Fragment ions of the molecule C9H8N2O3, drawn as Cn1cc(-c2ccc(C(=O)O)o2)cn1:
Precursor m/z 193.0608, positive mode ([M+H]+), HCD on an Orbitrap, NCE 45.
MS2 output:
**high** 120.0678 [C7H8N2+] / 119.0600 [C7H7N2+] / 94.0648 / 93.0569
**mid** 178.0370 [C8H6N2O3+] / 148.0628 [C8H8N2O+] / 147.0549 [C8H7N2O+] / 120.0441 / 109.0393 / 105.0443 [C6H5N2+] / 96.0440 / 92.0491 / 80.0491 / 65.0383 / 53.0383 [C4H5+] / 42.0337
